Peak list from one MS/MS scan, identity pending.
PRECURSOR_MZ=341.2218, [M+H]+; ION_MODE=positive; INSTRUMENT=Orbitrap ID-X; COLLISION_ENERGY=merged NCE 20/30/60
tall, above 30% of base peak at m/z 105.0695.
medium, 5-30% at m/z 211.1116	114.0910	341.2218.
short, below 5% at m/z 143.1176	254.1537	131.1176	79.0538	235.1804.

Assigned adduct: [M+H]+. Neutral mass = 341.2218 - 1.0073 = 340.2145 Da.
With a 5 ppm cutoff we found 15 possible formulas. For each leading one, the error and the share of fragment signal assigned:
C21H28N2O2 -1.6 ppm, 100%
C14H25FN8O +2.9 ppm, 100%
C18H29FN2O3 -5.0 ppm, 84%
Candidate C21H28N2O2 preferred (-1.6 ppm, RDBE 9); candidates such as C14H25FN8O achieve the same coverage only with more heteroatom kinds.
Top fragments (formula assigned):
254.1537 C17H20NO+, loss of morpholine (C4H9NO)
211.1116 C15H15O+, loss of C6H14N2O
143.1176 C7H15N2O+, loss of C14H14O
114.0910 C6H12NO+, loss of C15H17NO
105.0695 C8H9+, loss of C13H20N2O2
Candidate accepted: Cc1ccc(COc2ccccc2CNCCN2CCOCC2)cc1, C21H28N2O2.
